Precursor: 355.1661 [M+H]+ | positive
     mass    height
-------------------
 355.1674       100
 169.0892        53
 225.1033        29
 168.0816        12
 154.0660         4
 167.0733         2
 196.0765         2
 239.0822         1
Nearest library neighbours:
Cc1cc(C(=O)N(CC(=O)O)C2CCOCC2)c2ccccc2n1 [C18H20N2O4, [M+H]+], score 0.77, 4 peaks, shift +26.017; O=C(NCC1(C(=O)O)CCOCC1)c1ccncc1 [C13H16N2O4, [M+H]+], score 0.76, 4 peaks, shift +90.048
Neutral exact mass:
354.1580
From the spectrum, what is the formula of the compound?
C20H22N2O4
What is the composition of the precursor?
C20H23N2O4+
Calculate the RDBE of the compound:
11
Translate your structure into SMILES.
O=C(NCC1(C(=O)O)CCOCC1)c1cc(C2CC2)nc2ccccc12
Instrument:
Bruker timsTOF Pro 2
Collision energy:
20/40/60 eV combined
Collision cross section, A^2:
189.0
